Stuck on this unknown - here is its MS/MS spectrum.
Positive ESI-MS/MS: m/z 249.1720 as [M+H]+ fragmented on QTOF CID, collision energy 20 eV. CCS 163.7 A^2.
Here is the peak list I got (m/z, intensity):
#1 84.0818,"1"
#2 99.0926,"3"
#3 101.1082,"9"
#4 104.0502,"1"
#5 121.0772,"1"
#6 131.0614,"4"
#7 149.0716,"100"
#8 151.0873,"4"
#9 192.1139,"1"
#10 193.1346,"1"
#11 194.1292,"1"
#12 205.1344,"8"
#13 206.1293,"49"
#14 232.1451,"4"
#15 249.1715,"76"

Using [M+H]+, the arithmetic 249.1720 - 1.0073 gives 248.1647 Da for M.
7 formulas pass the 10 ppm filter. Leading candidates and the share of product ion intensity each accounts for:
C10H21FN4O2 -0.5 ppm, 41%
C11H25N2O2P -2.6 ppm, 11%
C12H25ClN2O -3.3 ppm, 7%
C13H20N4O +4.1 ppm, 100%
C10H24N4OS -9.5 ppm, 7%
Highest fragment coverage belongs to C13H20N4O, which deviates by +4.1 ppm and has RDBE 6.
What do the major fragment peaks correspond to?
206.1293 C11H16N3O+, loss of C2H5N
205.1344 C12H17N2O+, loss of CH4N2
149.0716 C8H9N2O+, loss of C5H12N2
131.0614 C8H7N2+, loss of C5H14N2O
101.1082 C5H13N2+, loss of C8H8N2O
Which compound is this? 1-[4-(propan-2-yl)pyrimidine-5-carbonyl]-1,4-diazepane, C13H20N4O, SMILES CC(C)c1ncncc1C(=O)N1CCCNCC1.
